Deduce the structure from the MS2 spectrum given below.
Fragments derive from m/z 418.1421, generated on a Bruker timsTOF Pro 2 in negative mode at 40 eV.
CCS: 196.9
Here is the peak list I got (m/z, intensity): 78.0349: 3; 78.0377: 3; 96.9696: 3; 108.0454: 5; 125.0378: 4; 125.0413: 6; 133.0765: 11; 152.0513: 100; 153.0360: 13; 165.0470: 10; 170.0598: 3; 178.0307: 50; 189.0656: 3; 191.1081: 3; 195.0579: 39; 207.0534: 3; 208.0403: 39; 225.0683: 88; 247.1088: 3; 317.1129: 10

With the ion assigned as [M+HCOO]-, the free molecule has mass 418.1421 - 44.9982 = 373.1439.
Q: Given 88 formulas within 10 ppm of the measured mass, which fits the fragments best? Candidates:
C19H20FN3O4 +0.3 ppm, 99%
C15H19N9OS +1.5 ppm, 99%
C20H16FN7 -3.3 ppm, 99%
C22H19N3O3 +3.4 ppm, 99%
Fragment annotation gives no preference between C19H20FN3O4 and C20H16FN7; C19H20FN3O4 is the formula (+0.3 ppm, RDBE 11).
Top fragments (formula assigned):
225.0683 C10H10FN2O3-, loss of C10H11NO3
195.0579 C9H8FN2O2-, loss of C11H13NO4
178.0307 C9H5FNO2-, loss of C11H16N2O4
153.0360 C8H6FO2-, loss of C12H15N3O4
152.0513 C8H7FNO-, loss of C12H14N2O5
The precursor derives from rac-1-[(6-fluoro-2,4-dihydro-1,3-benzodioxin-8-yl)methyl]-3-[(2R,3S)-2-(pyridin-4-yl)oxolan-3-yl]urea (C19H20FN3O4), SMILES O=C(NCc1cc(F)cc2c1OCOC2)NC1CCOC1c1ccncc1.
The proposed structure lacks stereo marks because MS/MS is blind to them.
